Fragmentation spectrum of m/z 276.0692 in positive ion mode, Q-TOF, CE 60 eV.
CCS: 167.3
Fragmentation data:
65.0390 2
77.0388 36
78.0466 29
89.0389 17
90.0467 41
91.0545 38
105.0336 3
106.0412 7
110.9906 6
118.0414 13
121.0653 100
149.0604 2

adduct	[M+H]+
neutral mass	275.0616
precursor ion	C14H14NO3S+
fragments	121.0653 C8H9O+; 118.0414 C8H6O+; 106.0412 C7H6O+; 91.0545 C7H7+; 90.0467 C7H6+; 89.0389 C7H5+; 78.0466 C6H6+; 77.0388 C6H5+
diagnostic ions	105.0336 = benzoyl; 91.0545 = benzyl/tropylium; 77.0388 = phenyl
formula	C14H13NO3S
rdbe	9
groups	ester, amide, methoxy, benzene ring, thiophene
smiles	c1sccc1C(=O)NCc1ccc(C(=O)OC)cc1
